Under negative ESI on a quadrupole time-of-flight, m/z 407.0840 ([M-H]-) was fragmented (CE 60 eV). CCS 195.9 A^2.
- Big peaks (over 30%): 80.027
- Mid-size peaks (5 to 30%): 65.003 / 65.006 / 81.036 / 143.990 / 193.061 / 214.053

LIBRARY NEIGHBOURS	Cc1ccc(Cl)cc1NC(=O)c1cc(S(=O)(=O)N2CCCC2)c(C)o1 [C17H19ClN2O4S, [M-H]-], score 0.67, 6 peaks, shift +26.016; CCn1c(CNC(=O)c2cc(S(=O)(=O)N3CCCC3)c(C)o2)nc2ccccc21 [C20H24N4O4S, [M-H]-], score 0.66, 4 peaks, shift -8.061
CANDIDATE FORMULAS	C19H21ClN2O4S (+0.5 ppm), C23H15F3N2S (+1.2 ppm), C15H19F6O4P (-3.0 ppm); 227 CHNOPSFCl formulas within 10 ppm
FORMULA	C19H21ClN2O4S
FRAGMENTS	214.053 C9H12NO3S-; 81.036 C5H5O-; 65.003 C4HO-
RDBE	10
GROUPS	amide; sulfonamide; benzene ring; pyrrolidine; furan; aryl chloride
NAME	N-[2-(3-chlorophenyl)cyclopropyl]-5-methyl-4-(pyrrolidine-1-sulfonyl)furan-2-carboxamide
SMILES	C1CCN(S(=O)(=O)c2cc(C(=O)NC3CC3c3cccc(Cl)c3)oc2C)C1
